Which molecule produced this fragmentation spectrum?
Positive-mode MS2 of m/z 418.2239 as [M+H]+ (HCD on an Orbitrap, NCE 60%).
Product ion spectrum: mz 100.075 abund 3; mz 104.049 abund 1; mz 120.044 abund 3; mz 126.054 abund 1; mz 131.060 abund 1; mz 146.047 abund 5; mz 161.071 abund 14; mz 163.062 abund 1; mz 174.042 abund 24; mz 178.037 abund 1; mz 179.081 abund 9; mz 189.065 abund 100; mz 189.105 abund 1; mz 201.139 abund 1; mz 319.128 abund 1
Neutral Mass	417.2165
Precursor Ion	C24H28N5O2+
Fragments	189.065 C10H9N2O2+; 161.071 C9H9N2O+
Formula	C24H27N5O2
Rdbe	14
Groups	amide, methoxy, benzene ring, imidazole, pyrazole
Smiles	COc1c2ccc(C(=O)N3CC(n4c(C(C)(C)C)nc5ccccc54)C3)cc2nn1C
